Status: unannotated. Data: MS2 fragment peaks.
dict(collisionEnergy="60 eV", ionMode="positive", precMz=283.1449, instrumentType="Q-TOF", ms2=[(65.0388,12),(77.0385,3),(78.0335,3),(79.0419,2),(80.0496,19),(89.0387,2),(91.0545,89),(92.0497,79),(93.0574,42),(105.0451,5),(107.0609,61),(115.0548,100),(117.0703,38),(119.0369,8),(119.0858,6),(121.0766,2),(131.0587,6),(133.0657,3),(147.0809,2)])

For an [M+H]+ ion, the uncharged species has mass 283.1449 - 1.0073 = 282.1376 Da.
Of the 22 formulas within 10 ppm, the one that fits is C17H18N2O2 (+2.8 ppm, RDBE 10).
Which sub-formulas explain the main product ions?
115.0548 C9H7+, loss of C8H12N2O2
107.0609 C6H7N2+, loss of C11H12O2
93.0574 C6H7N+, loss of C11H12NO2
92.0497 C6H6N+, loss of C11H13NO2
91.0545 C7H7+, loss of C10H12N2O2; benzyl/tropylium
Give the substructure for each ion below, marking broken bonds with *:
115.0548 *c1ccc2c(c1)CCC2
107.0609 *NCc1ccccn1
93.0574 *Cc1ccccn1
92.0497 *Cc1ccccn1
In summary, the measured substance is O=C(COc1ccc2c(c1)CCC2)NCc1ccccn1, of composition C17H18N2O2.
